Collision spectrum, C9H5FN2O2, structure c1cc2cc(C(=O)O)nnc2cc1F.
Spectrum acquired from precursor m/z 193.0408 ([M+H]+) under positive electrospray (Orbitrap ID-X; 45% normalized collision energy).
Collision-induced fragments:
#Product m/z,norm. int.,Ion
147.035,100,C8H4FN2+
109.045,21,C7H6F+
119.029,18,
165.046,15,C8H6FN2O+
147.024,15,
137.040,13,
114.035,11,
99.023,7,
193.041,6,C9H6FN2O2+
148.031,6,
77.002,4,
89.038,3,
75.023,2,
